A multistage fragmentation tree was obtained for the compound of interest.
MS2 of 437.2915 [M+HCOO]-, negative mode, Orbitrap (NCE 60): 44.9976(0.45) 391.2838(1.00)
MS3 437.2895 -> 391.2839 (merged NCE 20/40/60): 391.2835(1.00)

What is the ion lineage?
C25H41O6- -(CH2O2)-> C24H39O4-
1. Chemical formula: C24H40O4
2. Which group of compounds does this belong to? Lipids and lipid-like molecules > Steroids and steroid derivatives > Bile acids, alcohols and derivatives
3. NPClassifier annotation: Terpenoids; Steroids
4. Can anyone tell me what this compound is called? Hyodeoxycholic acid
5. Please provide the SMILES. CC(CCC(=O)O)C1CCC2C3CC(O)C4CC(O)CCC4(C)C3CCC12C
6. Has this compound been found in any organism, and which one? Mus musculus, Ginkgo biloba
